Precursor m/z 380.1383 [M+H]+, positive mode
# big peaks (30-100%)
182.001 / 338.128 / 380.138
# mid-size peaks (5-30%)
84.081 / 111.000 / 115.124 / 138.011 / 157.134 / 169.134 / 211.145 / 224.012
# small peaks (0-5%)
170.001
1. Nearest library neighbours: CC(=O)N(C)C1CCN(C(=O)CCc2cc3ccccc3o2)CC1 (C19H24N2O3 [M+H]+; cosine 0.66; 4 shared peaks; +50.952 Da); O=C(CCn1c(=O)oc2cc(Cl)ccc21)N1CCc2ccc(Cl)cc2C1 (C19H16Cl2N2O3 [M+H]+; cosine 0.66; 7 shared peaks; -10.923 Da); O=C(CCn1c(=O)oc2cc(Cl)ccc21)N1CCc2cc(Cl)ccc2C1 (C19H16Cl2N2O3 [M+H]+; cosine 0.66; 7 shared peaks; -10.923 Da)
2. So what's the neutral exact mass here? 379.1299
3. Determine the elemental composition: C18H22ClN3O4
4. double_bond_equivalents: 9
5. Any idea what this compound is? N-[(1-acetylpyrrolidin-3-yl)methyl]-3-(6-chloro-2-oxo-2,3-dihydro-1,3-benzoxazol-3-yl)-N-methylpropanamide
6. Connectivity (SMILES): CC(=O)N1CCC(CN(C)C(=O)CCn2c(=O)oc3cc(Cl)ccc32)C1
7. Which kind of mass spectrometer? Bruker timsTOF Pro 2
8. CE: 20/40/60 eV combined
9. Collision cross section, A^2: 183.0
